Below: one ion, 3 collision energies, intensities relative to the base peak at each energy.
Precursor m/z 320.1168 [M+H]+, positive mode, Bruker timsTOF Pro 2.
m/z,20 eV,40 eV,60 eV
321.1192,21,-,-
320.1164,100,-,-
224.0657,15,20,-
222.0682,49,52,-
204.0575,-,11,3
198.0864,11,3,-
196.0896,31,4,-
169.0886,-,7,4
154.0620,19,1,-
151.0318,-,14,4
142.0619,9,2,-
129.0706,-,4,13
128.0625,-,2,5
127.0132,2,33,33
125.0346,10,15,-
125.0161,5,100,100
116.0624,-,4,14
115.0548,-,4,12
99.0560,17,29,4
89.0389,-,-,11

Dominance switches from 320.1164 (C16H19ClN3O2+) to 125.0161 (C7H6Cl+) across the collision energy range.
Formula	C16H18ClN3O2
Smiles	Cc1cc(NC(=O)N2CCCC2Cc2ccccc2Cl)no1
